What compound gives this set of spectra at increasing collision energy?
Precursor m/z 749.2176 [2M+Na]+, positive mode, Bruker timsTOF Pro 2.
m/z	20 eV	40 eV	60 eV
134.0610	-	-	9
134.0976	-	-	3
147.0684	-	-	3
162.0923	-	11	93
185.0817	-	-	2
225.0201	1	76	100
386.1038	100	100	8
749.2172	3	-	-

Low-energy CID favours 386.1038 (C18H21NNaO5S+), whereas high-energy CID favours 225.0201 (C8H10NaO4S+).
Major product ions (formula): 386.1038 C18H21NNaO5S+, 225.0201 C8H10NaO4S+, 162.0923 C10H12NO+
Candidate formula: C18H21NO5S
2D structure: COc1ccc(OC)c(S(=O)(=O)N2CC(C)Oc3cc(C)ccc32)c1
